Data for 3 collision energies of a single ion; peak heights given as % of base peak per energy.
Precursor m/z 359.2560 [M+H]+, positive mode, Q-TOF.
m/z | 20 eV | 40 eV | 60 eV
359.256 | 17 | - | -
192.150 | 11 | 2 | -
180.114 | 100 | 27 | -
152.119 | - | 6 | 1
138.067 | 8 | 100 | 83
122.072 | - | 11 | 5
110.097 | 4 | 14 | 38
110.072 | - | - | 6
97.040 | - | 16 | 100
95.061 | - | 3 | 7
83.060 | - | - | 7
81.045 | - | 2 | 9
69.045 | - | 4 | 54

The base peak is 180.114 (C9H14N3O+) when the collision energy is low and 97.040 (C4H5N2O+) when it is high.
fragments: 192.150 C11H18N3+, 180.114 C9H14N3O+, 138.067 C6H8N3O+, 122.072 C6H8N3+, 110.097 C7H12N+, 97.040 C4H5N2O+, 69.045 C3H5N2+
formula: C19H30N6O
smiles: CC(C)Oc1nccnc1N(C)CC1CCCN(C)C1c1cncn1C
